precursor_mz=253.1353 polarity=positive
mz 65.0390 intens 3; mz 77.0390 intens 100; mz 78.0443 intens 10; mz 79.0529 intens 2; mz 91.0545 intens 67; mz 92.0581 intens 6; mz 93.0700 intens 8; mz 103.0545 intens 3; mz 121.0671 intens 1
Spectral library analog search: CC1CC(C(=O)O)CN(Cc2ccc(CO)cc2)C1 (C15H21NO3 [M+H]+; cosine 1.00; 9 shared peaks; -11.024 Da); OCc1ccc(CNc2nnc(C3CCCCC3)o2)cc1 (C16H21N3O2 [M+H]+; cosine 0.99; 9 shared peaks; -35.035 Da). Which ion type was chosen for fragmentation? [M+H]+. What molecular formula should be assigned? C13H17FN2O2. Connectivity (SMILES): NC(=O)C1CC(F)CN1Cc1ccc(CO)cc1. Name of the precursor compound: (2S,4R)-4-fluoro-1-{[4-(hydroxymethyl)phenyl]methyl}pyrrolidine-2-carboxamide. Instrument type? Bruker timsTOF Pro 2. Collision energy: 60 eV. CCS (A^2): 157.3.
